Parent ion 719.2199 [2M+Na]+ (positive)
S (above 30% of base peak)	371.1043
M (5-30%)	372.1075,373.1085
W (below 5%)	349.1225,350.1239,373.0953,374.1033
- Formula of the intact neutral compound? C17H20N2O4S
- In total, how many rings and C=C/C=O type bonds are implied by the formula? 9
- Which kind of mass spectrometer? Bruker timsTOF Pro 2
- CE: 40 eV
- Collision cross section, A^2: 252.4
